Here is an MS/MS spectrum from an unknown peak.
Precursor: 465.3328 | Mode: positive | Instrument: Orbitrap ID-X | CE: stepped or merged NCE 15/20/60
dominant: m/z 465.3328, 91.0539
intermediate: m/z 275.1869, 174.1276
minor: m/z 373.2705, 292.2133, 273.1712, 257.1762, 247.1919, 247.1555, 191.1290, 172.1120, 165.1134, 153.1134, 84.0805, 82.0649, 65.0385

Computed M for [M+H]+: 465.3328 - 1.0073 = 464.3255
Entry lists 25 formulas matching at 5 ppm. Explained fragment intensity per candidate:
C27H48N2S2 -0.8 ppm, 94%
C26H44N2O5 +1.1 ppm, 79%
C27H40N6O -1.8 ppm, 100%
C24H41FN6O2 -4.3 ppm, 100%
Tied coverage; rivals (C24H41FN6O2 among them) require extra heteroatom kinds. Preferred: C27H40N6O, -1.8 ppm, RDBE 11.
Here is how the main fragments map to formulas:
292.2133 C15H26N5O+, loss of C12H15N
275.1869 C15H23N4O+, loss of C12H18N2
273.1712 C15H21N4O+, loss of C12H20N2
174.1276 C12H16N+, loss of C15H25N5O
165.1134 C8H13N4+, loss of C19H28N2O
91.0539 C7H7+, loss of C20H34N6O; benzyl/tropylium
82.0649 C5H8N+, loss of C22H33N5O
Assign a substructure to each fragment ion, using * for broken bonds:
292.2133 *NC(=O)CCC1CCN(c2cc(NCCC)ncn2)CC1
275.1869 *C(=O)CCC1CCN(c2cc(NCCC)ncn2)CC1
273.1712 *C(=O)CCC1CCN(c2cc(NCCC)ncn2)CC1
174.1276 *C1CCN(Cc2ccccc2)CC1
Record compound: N-(1-benzylpiperidin-4-yl)-3-{1-[6-(propylamino)pyrimidin-4-yl]piperidin-4-yl}propanamide [C27H40N6O] N1(Cc2ccccc2)CCC(NC(=O)CCC2CCN(c3cc(NCCC)ncn3)CC2)CC1
